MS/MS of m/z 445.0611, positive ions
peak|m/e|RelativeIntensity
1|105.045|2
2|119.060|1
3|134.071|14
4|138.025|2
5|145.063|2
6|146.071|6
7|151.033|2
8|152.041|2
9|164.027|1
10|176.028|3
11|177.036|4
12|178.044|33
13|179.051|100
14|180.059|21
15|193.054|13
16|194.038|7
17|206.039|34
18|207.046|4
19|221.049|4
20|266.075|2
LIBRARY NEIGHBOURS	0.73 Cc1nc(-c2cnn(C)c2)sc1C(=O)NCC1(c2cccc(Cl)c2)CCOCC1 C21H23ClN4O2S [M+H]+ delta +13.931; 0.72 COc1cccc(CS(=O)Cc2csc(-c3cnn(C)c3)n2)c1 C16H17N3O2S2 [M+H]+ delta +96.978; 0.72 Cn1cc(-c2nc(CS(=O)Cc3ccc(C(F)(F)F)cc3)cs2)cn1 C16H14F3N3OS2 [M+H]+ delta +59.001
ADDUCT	[M+H]+
CANDIDATE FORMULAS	C17H15F3N4O3S2 (+0.1 ppm), C13H16Cl2F2N6O5 (+2.5 ppm), C17H10ClF5N6O (+3.0 ppm), C15H22Cl2N2O7S (+3.0 ppm); 195 CHNOPSFCl formulas within 5 ppm
FORMULA	C17H15F3N4O3S2
SMILES	c1cc(CNC(=O)c2sc3nnc(C)c(C)c3c2N)ccc1S(=O)(=O)C(F)(F)F
INSTRUMENT	Orbitrap ID-X
COLLISION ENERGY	60% (normalized)
